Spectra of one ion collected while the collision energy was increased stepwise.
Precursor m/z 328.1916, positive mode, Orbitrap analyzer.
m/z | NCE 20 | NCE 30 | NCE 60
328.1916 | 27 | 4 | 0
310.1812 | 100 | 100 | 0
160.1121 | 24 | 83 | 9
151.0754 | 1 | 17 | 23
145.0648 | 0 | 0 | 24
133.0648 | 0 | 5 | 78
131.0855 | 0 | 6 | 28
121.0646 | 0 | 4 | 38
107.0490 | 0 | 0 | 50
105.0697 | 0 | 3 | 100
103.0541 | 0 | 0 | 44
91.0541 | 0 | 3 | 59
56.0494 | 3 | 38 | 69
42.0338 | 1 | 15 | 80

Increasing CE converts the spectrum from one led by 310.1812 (C20H24NO2+) to one led by 105.0697 (C8H9+).
Question: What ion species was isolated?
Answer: [M+H]+
Question: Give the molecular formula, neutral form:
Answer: C20H25NO3
Question: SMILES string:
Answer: CC(C(O)c1ccc(O)cc1)N1CCC(O)(c2ccccc2)CC1
Question: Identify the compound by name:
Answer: Traxoprodil
